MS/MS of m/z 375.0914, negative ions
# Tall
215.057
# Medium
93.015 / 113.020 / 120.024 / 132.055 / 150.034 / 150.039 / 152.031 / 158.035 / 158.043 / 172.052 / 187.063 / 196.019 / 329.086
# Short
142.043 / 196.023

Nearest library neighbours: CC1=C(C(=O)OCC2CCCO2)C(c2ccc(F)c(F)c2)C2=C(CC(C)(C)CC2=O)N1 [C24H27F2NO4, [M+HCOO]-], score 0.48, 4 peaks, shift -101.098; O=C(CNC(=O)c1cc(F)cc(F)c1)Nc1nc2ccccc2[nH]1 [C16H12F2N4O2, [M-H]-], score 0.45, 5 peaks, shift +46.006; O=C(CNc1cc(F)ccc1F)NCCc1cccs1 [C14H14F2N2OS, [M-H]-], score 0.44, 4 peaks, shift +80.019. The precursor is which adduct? [M+HCOO]-. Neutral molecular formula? C16H12F2N4O2. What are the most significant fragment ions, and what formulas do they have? 215.057 C10H7N4O2-; 187.063 C9H7N4O-; 158.035 C8H4N3O-; 152.031 C8H4F2N-; 132.055 C7H6N3-. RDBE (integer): 12. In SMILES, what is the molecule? O=C(CNC(=O)c1ccc(F)cc1F)Nc1ccc2c[nH]nc2c1. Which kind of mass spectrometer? Bruker timsTOF Pro 2. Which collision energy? 40 eV. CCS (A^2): 247.4.
